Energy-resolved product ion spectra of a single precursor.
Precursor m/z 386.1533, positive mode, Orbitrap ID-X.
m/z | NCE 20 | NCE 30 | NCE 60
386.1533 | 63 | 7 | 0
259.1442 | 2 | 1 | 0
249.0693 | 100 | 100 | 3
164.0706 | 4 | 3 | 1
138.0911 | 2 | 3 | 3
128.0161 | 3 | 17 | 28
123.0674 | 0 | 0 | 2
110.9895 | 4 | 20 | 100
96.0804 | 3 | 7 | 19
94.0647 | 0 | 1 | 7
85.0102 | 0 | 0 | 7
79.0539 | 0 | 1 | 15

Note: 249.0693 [C12H13N2O2S+] is the top peak at low CE, replaced by 110.9895 [C5H3OS+] once the energy is high.
1. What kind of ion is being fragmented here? [M+H]+
2. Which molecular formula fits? C20H23N3O3S
3. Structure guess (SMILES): COc1ccc(C)cc1NC(=O)N1CC2CC(NC(=O)c3cccs3)C1C2
